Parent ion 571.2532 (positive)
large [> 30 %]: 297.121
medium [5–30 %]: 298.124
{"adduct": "[2M+Na]+", "neutral_mass": "274.1317", "formula": "C15H18N2O3", "rdbe": "8", "instrument": "Bruker timsTOF Pro 2", "collision_energy": "stepped 20/40/60 eV", "ccs": "242.2"}
